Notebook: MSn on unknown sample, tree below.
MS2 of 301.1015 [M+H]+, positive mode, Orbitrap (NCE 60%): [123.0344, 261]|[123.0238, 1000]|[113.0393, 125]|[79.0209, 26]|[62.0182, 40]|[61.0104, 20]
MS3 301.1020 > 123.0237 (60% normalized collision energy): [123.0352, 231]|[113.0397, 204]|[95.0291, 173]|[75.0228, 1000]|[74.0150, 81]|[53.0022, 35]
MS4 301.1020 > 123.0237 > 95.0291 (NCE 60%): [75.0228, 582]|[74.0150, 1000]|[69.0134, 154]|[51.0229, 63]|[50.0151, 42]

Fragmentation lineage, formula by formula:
C13H18FN2O3S+ -(C6H14N2O2S)-> C7H4FO+ -(CO)-> C6H4F+
{"formula": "C13H17FN2O3S", "name": "N-[1-(4-FLUOROBENZOYL)PYRROLIDIN-3-YL]ETHANE-1-SULFONAMIDE", "smiles": "CCS(=O)(=O)NC1CCN(C(=O)c2ccc(F)cc2)C1"}
